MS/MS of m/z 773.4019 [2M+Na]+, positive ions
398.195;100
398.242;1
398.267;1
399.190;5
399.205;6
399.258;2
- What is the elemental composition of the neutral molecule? C22H25N5O
- RDBE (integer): 13
- Instrument: Bruker timsTOF Pro 2
- Which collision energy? 20/40/60 eV combined
- Collision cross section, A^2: 281.9
